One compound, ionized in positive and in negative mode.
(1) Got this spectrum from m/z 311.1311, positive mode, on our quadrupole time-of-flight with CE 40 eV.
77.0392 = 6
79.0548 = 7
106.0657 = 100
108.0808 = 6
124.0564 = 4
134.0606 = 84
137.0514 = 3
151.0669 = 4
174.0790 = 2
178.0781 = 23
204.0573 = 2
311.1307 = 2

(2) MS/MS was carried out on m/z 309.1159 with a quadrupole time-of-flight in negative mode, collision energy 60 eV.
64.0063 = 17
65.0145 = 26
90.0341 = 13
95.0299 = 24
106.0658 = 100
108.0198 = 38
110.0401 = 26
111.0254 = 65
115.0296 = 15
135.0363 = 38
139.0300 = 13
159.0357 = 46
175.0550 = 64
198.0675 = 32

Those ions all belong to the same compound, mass 310.1238 from 311.1311 as [M+H]+; 310.1232 from 309.1159 as [M-H]-.
1. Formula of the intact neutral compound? C17H15FN4O
2. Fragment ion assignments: from the [M+H]+ precursor, 178.0781 C9H9FN3+, 134.0606 C8H8NO+, 108.0808 C7H10N+, 106.0657 C7H8N+
3. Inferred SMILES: Cc1ccc(C(=O)Nc2ccnn2-c2cccc(F)c2)c(C)n1
4. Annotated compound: N-[1-(3-fluorophenyl)-1H-pyrazol-5-yl]-2,6-dimethylpyridine-3-carboxamide
